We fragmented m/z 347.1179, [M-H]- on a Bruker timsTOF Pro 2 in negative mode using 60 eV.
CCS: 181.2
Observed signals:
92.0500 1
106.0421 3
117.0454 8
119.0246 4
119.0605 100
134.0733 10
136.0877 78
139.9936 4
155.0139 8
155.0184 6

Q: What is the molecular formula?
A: C16H20N4O3S
Q: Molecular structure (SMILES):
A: C1(NC(=O)NCc2ccc(S(C)(=O)=O)cc2)CCCc2cn[nH]c21
Q: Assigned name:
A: 1-[(4-methanesulfonylphenyl)methyl]-3-(4,5,6,7-tetrahydro-1H-indazol-7-yl)urea
